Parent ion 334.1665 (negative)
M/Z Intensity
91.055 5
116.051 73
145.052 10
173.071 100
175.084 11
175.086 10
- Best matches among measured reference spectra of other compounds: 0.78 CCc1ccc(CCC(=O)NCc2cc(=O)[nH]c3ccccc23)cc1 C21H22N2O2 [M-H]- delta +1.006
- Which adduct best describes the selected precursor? [M-H]-
- Neutral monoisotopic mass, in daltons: 335.1746
- Neutral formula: C19H21N5O
- What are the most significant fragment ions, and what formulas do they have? 175.086 C10H11N2O-, 116.051 C8H6N-, 91.055 C7H7-
- Assigned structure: CNC(=O)c1cc(C)ccc1NCc1nnc(-c2ccccc2)n1C
- Name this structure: N,5-dimethyl-2-{[(4-methyl-5-phenyl-4H-1,2,4-triazol-3-yl)methyl]amino}benzamide
- MS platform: Bruker timsTOF Pro 2
- Collision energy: 40 eV
- CCS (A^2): 188.1
